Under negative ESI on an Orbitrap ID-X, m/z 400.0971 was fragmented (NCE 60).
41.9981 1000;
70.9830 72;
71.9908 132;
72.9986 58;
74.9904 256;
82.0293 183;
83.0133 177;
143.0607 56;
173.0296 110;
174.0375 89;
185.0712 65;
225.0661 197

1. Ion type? [M-H]-
2. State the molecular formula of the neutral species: C19H19N3O5S
3. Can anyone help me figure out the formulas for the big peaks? 225.0661 C13H9N2O2-; 83.0133 C4H3O2-; 82.0293 C4H4NO-; 71.9908 C2H2NS-; 41.9981 CNO-
4. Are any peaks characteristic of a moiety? 41.9981 = cyanate
5. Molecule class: Amino acids, peptides, and analogues
6. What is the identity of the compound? oxacillin
7. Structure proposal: Cc1onc(-c2ccccc2)c1C(=O)NC1C(=O)N2C1SC(C)(C)C2C(=O)O
